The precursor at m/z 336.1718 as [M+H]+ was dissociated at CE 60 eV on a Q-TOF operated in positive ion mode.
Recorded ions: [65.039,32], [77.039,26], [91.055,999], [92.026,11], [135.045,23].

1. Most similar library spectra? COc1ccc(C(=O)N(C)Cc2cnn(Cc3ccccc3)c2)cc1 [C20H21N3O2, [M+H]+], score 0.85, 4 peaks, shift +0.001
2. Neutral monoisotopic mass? 335.1634
3. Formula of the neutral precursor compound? C20H21N3O2
4. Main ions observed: 91.055 C7H7+; 65.039 C5H5+
5. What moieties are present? methoxy; tertiary amine; benzene ring
6. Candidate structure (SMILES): COc1ccc(-c2nc(CN(Cc3ccccc3)C3CC3)no2)cc1
7. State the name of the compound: N-benzyl-N-{[5-(4-methoxyphenyl)-1,2,4-oxadiazol-3-yl]methyl}cyclopropanamine
